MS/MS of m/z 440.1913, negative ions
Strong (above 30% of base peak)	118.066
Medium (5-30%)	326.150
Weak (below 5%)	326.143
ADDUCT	[M+HCOO]-
FORMULA	C19H24F3N5O
SMILES	O=C(NCc1ccc(Cn2cccn2)cc1)NC1CCN(CC(F)(F)F)CC1
INSTRUMENT	Bruker timsTOF Pro 2
COLLISION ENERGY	40 eV
CCS	210.5
